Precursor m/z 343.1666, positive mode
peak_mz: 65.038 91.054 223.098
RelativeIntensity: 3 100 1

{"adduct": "[M+H]+", "formula": "C20H18N6", "precursor_ion": "C20H19N6+", "smiles": "c1ccc(Cn2nnc3c(N4CCCc5ccccc54)ncnc32)cc1", "instrument": "Orbitrap ID-X", "collision_energy": "NCE 60%"}
